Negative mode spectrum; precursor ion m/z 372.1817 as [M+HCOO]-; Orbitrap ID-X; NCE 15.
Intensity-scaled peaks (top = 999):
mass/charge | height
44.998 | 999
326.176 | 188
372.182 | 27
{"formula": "C20H25NO3", "smiles": "COc1cccc(CC(=O)NCC(C)(O)CCc2ccccc2)c1"}
